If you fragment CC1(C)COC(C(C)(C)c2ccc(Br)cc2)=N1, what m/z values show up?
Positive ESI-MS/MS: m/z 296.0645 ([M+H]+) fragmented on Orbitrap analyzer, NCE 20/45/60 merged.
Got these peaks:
over 30%: 196.996; 296.065. 5 to 30%: 55.054; 100.075; 118.077; 168.965. up to 5%: 46.029; 58.065; 72.080; 73.065; 86.060; 117.070; 242.017.
